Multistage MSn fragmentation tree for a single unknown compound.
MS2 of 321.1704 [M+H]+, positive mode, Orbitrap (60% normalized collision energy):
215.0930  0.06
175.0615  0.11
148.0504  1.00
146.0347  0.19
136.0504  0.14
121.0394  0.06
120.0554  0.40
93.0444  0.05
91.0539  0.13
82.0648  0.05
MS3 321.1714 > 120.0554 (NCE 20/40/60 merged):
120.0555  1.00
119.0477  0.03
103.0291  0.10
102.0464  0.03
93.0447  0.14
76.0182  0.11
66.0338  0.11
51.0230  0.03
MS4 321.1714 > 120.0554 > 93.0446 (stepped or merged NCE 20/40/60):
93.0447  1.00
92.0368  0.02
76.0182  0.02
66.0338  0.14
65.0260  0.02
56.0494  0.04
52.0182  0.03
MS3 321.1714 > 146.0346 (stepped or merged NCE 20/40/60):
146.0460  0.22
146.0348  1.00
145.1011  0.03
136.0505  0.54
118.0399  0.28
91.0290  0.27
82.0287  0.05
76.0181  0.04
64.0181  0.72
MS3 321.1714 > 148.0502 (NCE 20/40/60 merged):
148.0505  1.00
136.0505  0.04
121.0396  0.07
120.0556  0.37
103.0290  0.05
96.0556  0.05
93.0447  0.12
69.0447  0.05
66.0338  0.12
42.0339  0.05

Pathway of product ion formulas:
C19H21N4O+ -(C13H15NO)-> C6H6N3+ -(CHN)-> C5H5N2+
C19H21N4O+ -(C12H17N)-> C7H4N3O+
C19H21N4O+ -(C12H15N)-> C7H6N3O+
- What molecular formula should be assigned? C19H20N4O
- SMILES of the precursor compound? CC1CN(C(=O)c2cnc3nc[nH]c3c2)CCC1c1ccccc1
